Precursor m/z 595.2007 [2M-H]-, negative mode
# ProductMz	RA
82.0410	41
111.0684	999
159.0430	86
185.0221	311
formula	C13H13F3N4O
smiles	Cc1nc(CNC(=O)Cc2cccc(C(F)(F)F)c2)n[nH]1
instrument	Bruker timsTOF Pro 2
collision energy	60 eV
ccs	223.7
